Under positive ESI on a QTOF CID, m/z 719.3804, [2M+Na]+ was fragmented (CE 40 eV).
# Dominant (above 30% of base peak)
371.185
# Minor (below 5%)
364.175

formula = C21H24N4O
fragments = 371.185 C21H24N4NaO+
